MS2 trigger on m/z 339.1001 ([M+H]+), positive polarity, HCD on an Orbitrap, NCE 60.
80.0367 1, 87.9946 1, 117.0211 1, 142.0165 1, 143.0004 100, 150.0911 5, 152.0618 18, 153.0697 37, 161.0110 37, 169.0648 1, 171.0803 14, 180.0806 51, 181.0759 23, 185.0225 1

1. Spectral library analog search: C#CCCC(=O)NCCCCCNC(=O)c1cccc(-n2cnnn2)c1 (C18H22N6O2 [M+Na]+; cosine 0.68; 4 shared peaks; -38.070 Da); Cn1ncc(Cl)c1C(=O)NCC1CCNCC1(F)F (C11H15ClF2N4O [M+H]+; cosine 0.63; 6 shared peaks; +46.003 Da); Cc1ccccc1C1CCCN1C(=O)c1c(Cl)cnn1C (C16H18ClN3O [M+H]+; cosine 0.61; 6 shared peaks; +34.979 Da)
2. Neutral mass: 338.0934
3. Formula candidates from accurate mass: C18H15ClN4O (-1.8 ppm), C15H24ClFOS2 (-3.8 ppm), C23H14O3 (-4.4 ppm); 48 CHNOPSFCl formulas within 5 ppm
4. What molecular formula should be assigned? C18H15ClN4O
5. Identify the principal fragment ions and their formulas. 181.0759 C12H9N2+, 180.0806 C13H10N+, 153.0697 C12H9+, 152.0618 C12H8+, 143.0004 C5H4ClN2O+
6. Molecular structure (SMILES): Cn1cc(Cl)c(C(=O)NN=Cc2ccc3c4c(cccc24)CC3)n1
